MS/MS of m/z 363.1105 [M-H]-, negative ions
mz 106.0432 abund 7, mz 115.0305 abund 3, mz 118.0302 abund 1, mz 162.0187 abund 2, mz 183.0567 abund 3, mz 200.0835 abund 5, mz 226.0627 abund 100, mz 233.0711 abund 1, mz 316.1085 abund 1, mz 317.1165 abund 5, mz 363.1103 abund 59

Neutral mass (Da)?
364.1172
Empirical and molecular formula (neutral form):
C19H16N4O4
Assigned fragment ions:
317.1165 C19H15N3O2-; 226.0627 C12H8N3O2-; 200.0835 C11H10N3O-
RDBE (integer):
14
Canonical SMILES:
Cc1cc(=O)[nH]c(-c2cccc(NC(=O)c3cccc(C)c3[N+](=O)[O-])c2)n1
Instrument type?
Bruker timsTOF Pro 2
Energy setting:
20/40/60 eV combined
CCS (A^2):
192.4
